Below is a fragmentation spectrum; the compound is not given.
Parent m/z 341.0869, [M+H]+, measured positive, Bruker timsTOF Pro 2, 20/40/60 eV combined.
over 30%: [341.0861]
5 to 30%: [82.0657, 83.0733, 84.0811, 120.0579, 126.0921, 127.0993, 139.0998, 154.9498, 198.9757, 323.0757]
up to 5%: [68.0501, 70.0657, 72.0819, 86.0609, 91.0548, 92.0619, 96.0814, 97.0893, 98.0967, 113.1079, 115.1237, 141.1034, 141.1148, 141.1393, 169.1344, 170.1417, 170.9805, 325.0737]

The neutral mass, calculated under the [M+H]+ assumption, is 341.0869 - 1.0073 = 340.0796 Da.
The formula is C15H21BrN2O2 (+2.9 ppm, RDBE 6).
Main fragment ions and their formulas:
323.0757 C15H20BrN2O+, loss of water (H2O)
198.9757 C8H8BrO+, loss of C7H14N2O
154.9498 C6H4Br+, loss of C9H18N2O2
139.0998 C8H13NO+, loss of C7H9BrNO
127.0993 C7H13NO+, loss of C8H9BrNO
126.0921 C7H12NO+, loss of C8H10BrNO
84.0811 C5H10N+, loss of C10H12BrNO2
83.0733 C5H9N+, loss of C10H13BrNO2
82.0657 C5H8N+, loss of C10H14BrNO2
The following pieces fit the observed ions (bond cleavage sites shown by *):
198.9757 *C(C)Oc1ccc(Br)cc1
154.9498 *c1ccc(Br)cc1
139.0998 *CC1CCN(C(=O)C(*)C)C1
127.0993 *C1CCN(C(=O)C(*)C)C1
Correct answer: CNCC1CCN(C(=O)C(C)Oc2ccc(Br)cc2)C1 with formula C15H21BrN2O2
Stereochemistry: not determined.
